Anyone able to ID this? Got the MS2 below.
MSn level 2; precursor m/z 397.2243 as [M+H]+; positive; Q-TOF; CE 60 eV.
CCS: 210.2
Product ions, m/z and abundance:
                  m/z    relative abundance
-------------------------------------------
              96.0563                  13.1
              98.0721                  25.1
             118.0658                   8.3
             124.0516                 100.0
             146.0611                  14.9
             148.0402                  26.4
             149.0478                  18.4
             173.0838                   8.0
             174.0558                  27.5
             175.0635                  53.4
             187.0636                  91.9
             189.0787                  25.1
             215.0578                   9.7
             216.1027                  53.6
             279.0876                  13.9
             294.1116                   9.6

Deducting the [M+H]+ adduct from the precursor gives 397.2243 - 1.0073 = 396.2170 Da.
Candidates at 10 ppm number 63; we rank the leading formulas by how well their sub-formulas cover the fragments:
C22H28N4O3 +2.2 ppm, 97%
C16H29N8O2P +4.8 ppm, 96%
C15H28N10OS +0.5 ppm, 95%
C19H29FN4O4 -0.7 ppm, 93%
C15H25FN10O2 +6.1 ppm, 93%
Tie-break: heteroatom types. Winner C22H28N4O3 (+2.2 ppm, RDBE 11); runner-up C16H29N8O2P needs more element kinds.
Identify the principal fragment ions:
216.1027 C13H14NO2+, loss of C9H15N3O
174.0558 C10H8NO2+, loss of C12H21N3O
146.0611 C9H8NO+, loss of C13H21N3O2
124.0516 C5H6N3O+, loss of C17H23NO2
98.0721 C4H8N3+, loss of C18H21NO3
Pretty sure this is N-(1-tert-butyl-3-methyl-1H-pyrazol-5-yl)-5-ethoxy-2-methyl-2H,3H,8H-furo[3,2-g]indole-7-carboxamide, C22H28N4O3, SMILES CCOc1cc2c(c3[nH]c(C(=O)Nc4cc(C)nn4C(C)(C)C)cc13)OC(C)C2.
Isomeric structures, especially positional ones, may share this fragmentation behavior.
